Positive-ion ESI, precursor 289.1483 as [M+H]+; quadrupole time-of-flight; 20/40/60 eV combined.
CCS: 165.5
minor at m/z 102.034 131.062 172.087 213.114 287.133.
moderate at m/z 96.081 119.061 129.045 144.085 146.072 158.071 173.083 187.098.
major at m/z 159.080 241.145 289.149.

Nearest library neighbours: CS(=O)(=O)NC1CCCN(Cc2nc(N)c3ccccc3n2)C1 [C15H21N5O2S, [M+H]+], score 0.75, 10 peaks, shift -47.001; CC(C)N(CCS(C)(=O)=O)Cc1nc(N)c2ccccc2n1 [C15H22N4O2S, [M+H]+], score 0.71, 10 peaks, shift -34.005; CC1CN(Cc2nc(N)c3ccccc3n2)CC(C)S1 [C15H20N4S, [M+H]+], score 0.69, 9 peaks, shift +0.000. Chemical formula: C15H20N4S. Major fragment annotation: 241.145 C14H17N4+, 159.080 C9H9N3+, 146.072 C8H8N3+. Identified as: 2-({2-[(methylsulfanyl)methyl]pyrrolidin-1-yl}methyl)quinazolin-4-amine. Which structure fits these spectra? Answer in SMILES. CSCC1CCCN1Cc1nc(N)c2ccccc2n1.
